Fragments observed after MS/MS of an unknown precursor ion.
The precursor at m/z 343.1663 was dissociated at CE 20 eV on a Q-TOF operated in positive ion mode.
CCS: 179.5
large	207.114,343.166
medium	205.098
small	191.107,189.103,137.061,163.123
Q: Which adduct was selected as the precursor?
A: [M+H]+
Q: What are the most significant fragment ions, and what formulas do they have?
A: 207.114 C11H15N2O2+, 205.098 C11H13N2O2+
Q: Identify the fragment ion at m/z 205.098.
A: C11H13N2O2+
Q: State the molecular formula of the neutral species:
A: C19H22N2O4
Q: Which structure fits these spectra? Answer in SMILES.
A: COc1ccc2c(c1)OC(C)(C)CN(Cc1ncccc1C(=O)O)C2
